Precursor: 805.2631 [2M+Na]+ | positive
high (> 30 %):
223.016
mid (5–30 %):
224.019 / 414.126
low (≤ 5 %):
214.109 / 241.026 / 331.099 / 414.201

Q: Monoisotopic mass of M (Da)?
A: 391.1366
Q: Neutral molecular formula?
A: C19H22FN3O3S
Q: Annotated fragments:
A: 414.126 C19H22FN3NaO3S+
Q: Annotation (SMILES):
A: Cc1[nH]c(C(=O)N2CC3(CCCC3)c3cccc(F)c32)c(C)c1S(N)(=O)=O
Q: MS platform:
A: Bruker timsTOF Pro 2
Q: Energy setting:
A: 60 eV
Q: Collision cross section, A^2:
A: 274.7
